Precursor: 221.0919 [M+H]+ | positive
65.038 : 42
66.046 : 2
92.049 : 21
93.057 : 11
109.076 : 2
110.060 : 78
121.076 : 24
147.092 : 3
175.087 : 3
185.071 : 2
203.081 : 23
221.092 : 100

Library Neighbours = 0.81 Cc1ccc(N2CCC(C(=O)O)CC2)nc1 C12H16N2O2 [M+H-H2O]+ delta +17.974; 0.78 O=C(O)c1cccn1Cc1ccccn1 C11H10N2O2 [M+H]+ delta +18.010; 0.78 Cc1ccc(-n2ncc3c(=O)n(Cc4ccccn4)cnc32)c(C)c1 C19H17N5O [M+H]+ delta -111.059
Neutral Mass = 220.0848
Formula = C11H12N2O3
Neutral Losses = H2O (water) to 203.081
Smiles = O=C(O)C1CC(=O)N(Cc2ccccn2)C1
Instrument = Orbitrap ID-X, MSn scans merged into one pseudo-MS2
Collision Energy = NCE 20/40/45/60 merged
